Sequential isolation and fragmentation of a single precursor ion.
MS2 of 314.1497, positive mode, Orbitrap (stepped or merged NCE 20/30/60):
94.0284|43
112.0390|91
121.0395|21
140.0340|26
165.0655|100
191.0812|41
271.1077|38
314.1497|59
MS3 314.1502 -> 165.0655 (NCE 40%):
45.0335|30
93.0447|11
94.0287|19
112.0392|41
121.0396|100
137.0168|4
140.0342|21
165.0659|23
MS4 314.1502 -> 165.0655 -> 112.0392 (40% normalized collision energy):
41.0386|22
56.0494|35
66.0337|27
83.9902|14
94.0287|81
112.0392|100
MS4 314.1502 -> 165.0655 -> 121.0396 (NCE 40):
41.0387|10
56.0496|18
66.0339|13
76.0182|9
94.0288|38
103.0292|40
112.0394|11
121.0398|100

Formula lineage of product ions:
C17H20N3O3+ -(C9H11NO)-> C8H9N2O2+ -(C3H3N)-> C5H6NO2+
C17H20N3O3+ -(C9H11NO)-> C8H9N2O2+ -(C2H4O)-> C6H5N2O+
Which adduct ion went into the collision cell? [M+H]+. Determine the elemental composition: C17H19N3O3. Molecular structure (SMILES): N1(C(=O)c2cccc(=O)[nH]2)CCN(c2cccc(OC)c2)CC1.
